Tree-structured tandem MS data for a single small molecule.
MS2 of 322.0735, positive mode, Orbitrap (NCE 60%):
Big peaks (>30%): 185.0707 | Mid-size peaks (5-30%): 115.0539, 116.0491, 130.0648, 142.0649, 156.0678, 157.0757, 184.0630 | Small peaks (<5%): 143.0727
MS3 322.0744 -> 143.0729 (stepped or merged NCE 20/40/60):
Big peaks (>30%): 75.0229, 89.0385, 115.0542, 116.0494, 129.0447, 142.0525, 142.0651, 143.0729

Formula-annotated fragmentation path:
C18H13ClN3O+ -(C8H4ClN2O)-> C10H9N+
So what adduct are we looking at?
[M+H]+
Formula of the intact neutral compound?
C18H12ClN3O
Report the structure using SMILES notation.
Cc1cc(-c2nnc(-c3cccc(Cl)c3)o2)c2ccccc2n1
